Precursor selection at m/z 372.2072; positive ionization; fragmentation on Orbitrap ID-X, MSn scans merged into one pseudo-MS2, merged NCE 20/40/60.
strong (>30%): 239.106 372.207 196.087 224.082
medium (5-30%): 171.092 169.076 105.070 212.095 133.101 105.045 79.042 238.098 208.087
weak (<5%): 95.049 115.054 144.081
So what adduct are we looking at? [M+H]+. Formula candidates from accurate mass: C24H25N3O (+0.4 ppm), C21H26FN3O2 (-2.6 ppm), C22H30NO2P (-4.0 ppm); 26 CHNOPSFCl formulas within 5 ppm. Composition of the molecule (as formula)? C24H25N3O. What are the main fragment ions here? 239.106 C14H13N3O+; 224.082 C13H10N3O+; 196.087 C12H10N3+; 133.101 C10H13+; 105.070 C8H9+. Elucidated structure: COc1ccc(-n2cnc3cc(NCc4ccc(C(C)C)cc4)ccc32)cc1.
